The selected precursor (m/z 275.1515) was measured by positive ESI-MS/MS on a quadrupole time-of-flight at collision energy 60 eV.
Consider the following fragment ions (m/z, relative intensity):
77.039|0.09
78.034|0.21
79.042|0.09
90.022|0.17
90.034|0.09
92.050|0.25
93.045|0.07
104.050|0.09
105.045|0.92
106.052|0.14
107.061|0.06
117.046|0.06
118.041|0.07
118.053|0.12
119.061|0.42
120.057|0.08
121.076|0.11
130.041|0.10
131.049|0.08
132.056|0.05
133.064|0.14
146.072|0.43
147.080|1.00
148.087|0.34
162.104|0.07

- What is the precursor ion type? [M+H]+
- Enter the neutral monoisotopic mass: 274.1430
- Candidate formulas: C6H20ClFN8O (+3.5 ppm), C14H18N4O2 (+4.6 ppm), C9H16F2N8 (-8.7 ppm), C9H18F4N4O (+9.3 ppm); 15 CHNOPSFCl formulas within 10 ppm
- Formula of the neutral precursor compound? C14H18N4O2
- Annotate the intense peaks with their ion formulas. 148.087 C8H10N3+, 146.072 C8H8N3+, 92.050 C6H6N+
- Proposed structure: N1(C(=O)c2cc(C)nc3c2cnn3C)CCC(C)(O)C1
